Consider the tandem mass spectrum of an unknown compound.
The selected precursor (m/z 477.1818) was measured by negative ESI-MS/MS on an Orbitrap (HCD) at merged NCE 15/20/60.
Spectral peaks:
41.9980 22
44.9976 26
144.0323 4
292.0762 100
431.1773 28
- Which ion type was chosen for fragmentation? [M+HCOO]-
- neutral_monoisotopic_mass: 432.1831
- What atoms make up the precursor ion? C22H29N4O6S-
- Which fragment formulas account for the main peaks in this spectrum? 431.1773 C21H27N4O4S-, 292.0762 C13H14N3O3S-, 41.9980 CNO-
- Fragment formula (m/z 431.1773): C21H27N4O4S-
- Which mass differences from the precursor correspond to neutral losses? CH2O2 (formic acid from the adduct) to 431.1773
- Identify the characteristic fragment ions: 41.9980 = cyanate
- Top-ranked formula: C21H28N4O4S
- Unsaturation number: 10
- Which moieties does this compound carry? amide; sulfonamide; benzene ring; piperidine
- What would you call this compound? N-CYCLOHEPTYL-5-[4-(PIPERIDINE-1-SULFONYL)PHENYL]-1,3,4-OXADIAZOLE-2-CARBOXAMIDE
- Please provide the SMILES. O=C(NC1CCCCCC1)c1nnc(-c2ccc(S(=O)(=O)N3CCCCC3)cc2)o1
